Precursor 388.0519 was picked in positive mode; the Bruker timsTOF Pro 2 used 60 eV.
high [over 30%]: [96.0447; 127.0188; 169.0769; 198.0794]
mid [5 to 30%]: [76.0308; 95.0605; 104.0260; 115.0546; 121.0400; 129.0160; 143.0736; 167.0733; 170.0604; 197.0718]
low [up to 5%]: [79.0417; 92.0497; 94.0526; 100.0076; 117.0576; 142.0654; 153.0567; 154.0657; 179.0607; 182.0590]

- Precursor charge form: [M+H]+
- Monoisotopic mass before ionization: 387.0444
- Formula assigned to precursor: C18H15ClN3O3S+
- Main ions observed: 197.0718 C12H9N2O+, 169.0769 C11H9N2+, 121.0400 C6H5N2O+
- What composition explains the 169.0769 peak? C11H9N2+
- If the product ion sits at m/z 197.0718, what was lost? C6H6ClNO2S
- Based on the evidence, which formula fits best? C18H14ClN3O3S
- Rings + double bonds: 13
- functional_groups: amide, aniline nitrogen, sulfonamide, benzene ring, pyridine, aryl chloride
- Suggested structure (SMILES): O=C(Nc1cccnc1)c1cccc(S(=O)(=O)Nc2cccc(Cl)c2)c1
